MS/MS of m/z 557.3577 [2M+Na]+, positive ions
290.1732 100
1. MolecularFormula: C15H25NO3
2. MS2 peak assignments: 290.1732 C15H25NNaO3+
3. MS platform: Bruker timsTOF Pro 2
4. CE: 20/40/60 eV combined
5. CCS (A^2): 238.1
